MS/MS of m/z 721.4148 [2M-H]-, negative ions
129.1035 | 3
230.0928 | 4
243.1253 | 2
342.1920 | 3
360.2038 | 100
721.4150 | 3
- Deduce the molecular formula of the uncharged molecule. C18H27N5O3
- What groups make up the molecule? amide; pyridine; pyrazole
- Tentative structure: Cc1nc2c(c(C)c1CCC(=O)NCC(=O)NC(C)(C)C)c(=O)[nH]n2C
- MS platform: Bruker timsTOF Pro 2
- Which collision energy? stepped 20/40/60 eV
- Collision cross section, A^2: 256.9
